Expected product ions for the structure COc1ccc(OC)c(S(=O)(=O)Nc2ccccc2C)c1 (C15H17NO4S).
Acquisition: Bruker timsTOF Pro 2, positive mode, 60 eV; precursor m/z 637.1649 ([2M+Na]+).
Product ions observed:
86.0966 [38]
107.0739 [38] (C7H9N+)
108.0764 [30]
121.0665 [33]
129.0564 [80]
165.0949 [182]
330.0778 [1000] (C15H17NNaO4S+)
